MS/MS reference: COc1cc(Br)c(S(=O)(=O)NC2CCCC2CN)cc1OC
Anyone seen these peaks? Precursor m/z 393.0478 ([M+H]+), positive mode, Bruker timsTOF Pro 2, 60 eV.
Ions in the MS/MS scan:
77.039:17 78.047:26 79.054:79 81.070:100 93.034:50 98.097:33 108.058:72 156.965:22 171.952:62 186.977:82 202.972:29 214.971:68
CCS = 182.6
